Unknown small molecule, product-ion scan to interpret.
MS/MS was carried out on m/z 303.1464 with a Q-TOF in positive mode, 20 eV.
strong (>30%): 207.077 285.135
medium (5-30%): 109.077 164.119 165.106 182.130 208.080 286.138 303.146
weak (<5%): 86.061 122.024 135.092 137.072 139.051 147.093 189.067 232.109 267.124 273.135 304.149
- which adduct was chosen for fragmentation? [M+H]+
- Monoisotopic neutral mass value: 302.1379
- Precursor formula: C15H19N4O3+
- Which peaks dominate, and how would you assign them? 285.135 C15H17N4O2+; 207.077 C10H11N2O3+; 182.130 C9H16N3O+; 164.119 C9H14N3+; 109.077 C6H9N2+
- m/z 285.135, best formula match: C15H17N4O2+
- Detected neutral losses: H2O (water) to 285.135
- Deduce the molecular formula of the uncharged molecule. C15H18N4O3
- How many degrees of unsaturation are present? 9
- Which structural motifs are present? amide, phenol, pyridine, pyrazole
- Give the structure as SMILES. c1ccnc(C(=O)NC2CCOC2c2cn(C)nc2C)c1O
